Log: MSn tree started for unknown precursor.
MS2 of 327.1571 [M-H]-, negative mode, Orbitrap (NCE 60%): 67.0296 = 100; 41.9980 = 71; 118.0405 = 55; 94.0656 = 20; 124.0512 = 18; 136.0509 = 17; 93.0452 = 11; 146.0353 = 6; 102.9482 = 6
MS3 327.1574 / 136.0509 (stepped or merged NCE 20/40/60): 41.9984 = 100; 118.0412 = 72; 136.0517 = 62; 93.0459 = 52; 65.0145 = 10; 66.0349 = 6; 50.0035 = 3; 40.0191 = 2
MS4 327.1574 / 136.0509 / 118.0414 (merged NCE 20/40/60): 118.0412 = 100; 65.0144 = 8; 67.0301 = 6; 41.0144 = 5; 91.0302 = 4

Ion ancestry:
C16H19N6O2-, minus C10H13N3O gives C6H6N3O-, minus H2O gives C6H4N3-
FORMULA: C16H20N6O2
SMILES: CNC(=O)c1ccn(C2CCCN(c3ccncc3C(N)=O)C2)n1
